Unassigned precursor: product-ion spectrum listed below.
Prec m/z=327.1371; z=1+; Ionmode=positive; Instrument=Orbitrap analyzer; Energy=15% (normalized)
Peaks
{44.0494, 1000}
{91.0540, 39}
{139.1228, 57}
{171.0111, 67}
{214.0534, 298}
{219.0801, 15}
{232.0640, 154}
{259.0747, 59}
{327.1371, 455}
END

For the [M+H]+ case the neutral comes to 327.1371 - 1.0073 = 326.1298 Da.
Accurate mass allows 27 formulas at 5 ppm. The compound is C15H22N2O4S (-0.6 ppm, 6 rings plus double bonds).
How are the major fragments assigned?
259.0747 C10H15N2O4S+, loss of C5H8
214.0534 C9H12NO3S+, loss of C6H11NO
171.0111 C7H7O3S+, loss of C8H16N2O
139.1228 C8H15N2+, loss of C7H8O4S
91.0540 C7H7+, loss of C8H16N2O4S
44.0494 C2H6N+, loss of C13H17NO4S
Pieces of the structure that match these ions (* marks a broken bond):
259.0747 *NC(=O)CN(C)S(=O)(=O)c1ccc(OC)cc1
214.0534 *CN(C)S(=O)(=O)c1ccc(OC)cc1
171.0111 *S(=O)(=O)c1ccc(OC)cc1
Identification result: N-cyclopentyl-2-[[(4-methoxyphenyl)sulfonyl](methyl)amino]acetamide (C15H22N2O4S) with SMILES COc1ccc(S(=O)(=O)N(C)CC(=O)NC2CCCC2)cc1.
